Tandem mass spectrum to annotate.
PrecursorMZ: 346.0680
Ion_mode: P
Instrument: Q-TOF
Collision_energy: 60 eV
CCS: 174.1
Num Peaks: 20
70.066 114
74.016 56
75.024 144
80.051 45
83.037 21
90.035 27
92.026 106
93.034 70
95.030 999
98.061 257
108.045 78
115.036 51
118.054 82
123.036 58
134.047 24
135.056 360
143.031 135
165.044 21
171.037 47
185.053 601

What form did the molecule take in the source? [M+H]+
Formula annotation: C13H13F2N3O4S
Please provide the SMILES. CN1CCC(c2nc(-c3ccc(OC(F)F)cc3)no2)S1(=O)=O
